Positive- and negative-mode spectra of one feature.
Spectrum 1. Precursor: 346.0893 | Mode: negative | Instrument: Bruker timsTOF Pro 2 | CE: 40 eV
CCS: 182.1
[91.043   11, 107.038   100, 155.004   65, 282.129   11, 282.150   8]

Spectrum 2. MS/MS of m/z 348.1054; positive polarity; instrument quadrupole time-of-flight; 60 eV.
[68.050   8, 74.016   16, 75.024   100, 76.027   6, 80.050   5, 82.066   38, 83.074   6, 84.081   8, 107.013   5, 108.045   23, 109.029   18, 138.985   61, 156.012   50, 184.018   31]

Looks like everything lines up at 347.0966 from 346.0893 as [M-H]-; 347.0981 from 348.1054 as [M+H]+ neutral.
formula: C13H21N3O4S2
fragments: from the [M+H]+ precursor, 156.012 C6H6NO2S+, 138.985 C6H3O2S+, 82.066 C5H8N+, 75.024 C6H3+, 74.016 C6H2+
name: 4-({3-[(dimethylamino)methyl]pyrrolidin-1-yl}sulfonyl)benzene-1-sulfonamide
smiles: CN(C)CC1CCN(S(=O)(=O)c2ccc(S(N)(=O)=O)cc2)C1
